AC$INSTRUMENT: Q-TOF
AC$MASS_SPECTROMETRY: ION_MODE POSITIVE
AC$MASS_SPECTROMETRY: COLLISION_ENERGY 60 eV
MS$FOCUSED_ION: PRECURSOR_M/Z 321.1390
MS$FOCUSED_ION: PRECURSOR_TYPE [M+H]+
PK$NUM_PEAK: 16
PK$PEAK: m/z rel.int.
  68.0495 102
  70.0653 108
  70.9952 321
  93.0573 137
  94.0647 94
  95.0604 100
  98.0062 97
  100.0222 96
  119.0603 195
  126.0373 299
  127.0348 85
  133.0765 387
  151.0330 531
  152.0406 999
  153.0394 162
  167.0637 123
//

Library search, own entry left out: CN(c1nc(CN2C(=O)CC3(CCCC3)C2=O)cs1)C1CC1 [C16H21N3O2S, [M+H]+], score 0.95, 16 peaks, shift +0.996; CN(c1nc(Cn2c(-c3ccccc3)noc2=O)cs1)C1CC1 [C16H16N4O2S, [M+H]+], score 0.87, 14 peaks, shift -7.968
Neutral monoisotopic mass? 320.1307
Formula: C15H20N4O2S
Fragment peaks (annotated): 152.0406 C7H8N2S+, 151.0330 C7H7N2S+, 119.0603 C7H7N2+
Which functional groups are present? imide; urea; thiazole
Predicted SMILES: CN(c1nc(CN2C(=O)NC(C)(C3CC3)C2=O)cs1)C1CC1
